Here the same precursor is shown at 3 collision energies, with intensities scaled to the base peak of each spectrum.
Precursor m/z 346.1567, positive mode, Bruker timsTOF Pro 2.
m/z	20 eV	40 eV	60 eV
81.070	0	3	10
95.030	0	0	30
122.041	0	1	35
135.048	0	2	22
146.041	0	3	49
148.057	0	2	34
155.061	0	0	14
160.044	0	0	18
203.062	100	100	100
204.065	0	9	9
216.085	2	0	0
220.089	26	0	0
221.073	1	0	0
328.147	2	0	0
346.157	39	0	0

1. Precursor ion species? [M+H]+
2. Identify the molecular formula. C18H20FN3O3
3. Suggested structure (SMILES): c1(C(=O)NC2CCC(C(=O)O)CC2)nn(-c2ccc(F)cc2)cc1C
